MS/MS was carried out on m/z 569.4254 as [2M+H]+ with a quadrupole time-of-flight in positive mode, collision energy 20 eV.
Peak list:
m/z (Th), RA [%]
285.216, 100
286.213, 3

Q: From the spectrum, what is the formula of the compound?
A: C15H28N2O3
Q: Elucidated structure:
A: C1CC(CNC(=O)NCC2CCOC2)C(C(C)(C)C)O1
Q: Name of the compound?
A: 3-{[(2S,3R)-2-tert-butyloxolan-3-yl]methyl}-1-[(oxolan-3-yl)methyl]urea
